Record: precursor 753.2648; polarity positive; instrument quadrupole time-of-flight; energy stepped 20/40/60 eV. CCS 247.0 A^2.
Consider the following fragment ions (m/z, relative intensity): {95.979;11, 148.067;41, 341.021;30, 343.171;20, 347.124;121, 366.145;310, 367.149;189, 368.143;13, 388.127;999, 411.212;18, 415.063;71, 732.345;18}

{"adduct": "[2M+Na]+", "formula": "C20H19N3O4"}
